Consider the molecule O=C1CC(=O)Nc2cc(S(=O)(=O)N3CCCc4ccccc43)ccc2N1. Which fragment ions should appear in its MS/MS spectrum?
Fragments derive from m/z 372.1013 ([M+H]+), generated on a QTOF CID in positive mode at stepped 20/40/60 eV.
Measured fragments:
372.1015 448 C18H18N3O4S+
330.0911 137 C16H16N3O3S+
199.0174 33 C7H7N2O3S+
176.0585 326 C9H8N2O2+
134.0479 919 C7H6N2O+
133.0889 857 C9H11N+
132.0815 999 C9H10N+
131.0735 31 C9H9N+
130.0654 37 C9H8N+
118.0651 87 C8H8N+
117.0577 187 C8H7N+
115.0550 47 C9H7+
106.0527 44 C6H6N2+
105.0698 23 C8H9+
